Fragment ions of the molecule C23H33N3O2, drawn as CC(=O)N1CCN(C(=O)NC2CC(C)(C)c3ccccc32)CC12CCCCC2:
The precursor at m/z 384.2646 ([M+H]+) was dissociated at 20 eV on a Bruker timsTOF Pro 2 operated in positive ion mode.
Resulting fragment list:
129.067   15%; 145.102   56%; 146.098   10%; 181.135   12%; 197.166   67%; 223.145   7%; 240.171   100%; 384.265   29%
CCS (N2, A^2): 198.4
